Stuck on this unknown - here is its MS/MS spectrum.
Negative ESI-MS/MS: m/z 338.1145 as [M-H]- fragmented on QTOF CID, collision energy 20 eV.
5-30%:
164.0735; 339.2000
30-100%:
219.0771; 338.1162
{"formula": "C18H17N3O4", "groups": "amide; methoxy; benzene ring", "smiles": "c1ccc(OC)c(CNC(=O)Cn2c(-c3ccccc3)noc2=O)c1", "name": "N-[(2-methoxyphenyl)methyl]-2-(5-oxo-3-phenyl-4,5-dihydro-1,2,4-oxadiazol-4-yl)acetamide"}
